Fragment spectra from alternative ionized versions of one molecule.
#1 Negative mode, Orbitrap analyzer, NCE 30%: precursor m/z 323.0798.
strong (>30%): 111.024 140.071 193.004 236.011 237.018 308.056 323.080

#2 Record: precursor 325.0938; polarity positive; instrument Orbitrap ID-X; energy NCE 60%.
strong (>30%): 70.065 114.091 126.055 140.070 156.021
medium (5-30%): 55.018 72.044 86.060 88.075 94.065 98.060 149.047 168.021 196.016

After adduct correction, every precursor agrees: 324.0871 from 323.0798 as [M-H]-, 324.0865 from 325.0938 as [M+H]+.
Candidate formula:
C15H17ClN2O4
Fragmentation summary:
from the [M-H]- precursor, 308.056 C14H13ClN2O4-; 236.011 C11H7ClNO3-; 140.071 C7H10NO2-
Any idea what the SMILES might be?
COc1ccc(N2C(=O)CC(N3CCOCC3)C2=O)cc1Cl
